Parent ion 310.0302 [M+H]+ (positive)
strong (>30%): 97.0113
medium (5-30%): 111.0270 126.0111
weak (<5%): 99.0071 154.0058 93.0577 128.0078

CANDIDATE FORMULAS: C14H12ClNO3S (+0.9 ppm), C10H11ClF2N3O2P (-5.3 ppm), C7H6F3N7O2S (-8.6 ppm), C10H14Cl2N3O2P (+9.2 ppm), C10H16NO4PS2 (-9.4 ppm); 74 CHNOPSFCl formulas within 10 ppm
FORMULA: C14H12ClNO3S
GROUPS: carboxylic acid, amide, benzene ring, thiophene, aryl chloride
NAME: 2-chloro-5-[3-(thiophen-2-yl)propanamido]benzoic acid
SMILES: O=C(CCc1cccs1)Nc1ccc(Cl)c(C(=O)O)c1
INSTRUMENT: Bruker timsTOF Pro 2
COLLISION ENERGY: 40 eV
CCS: 170.2
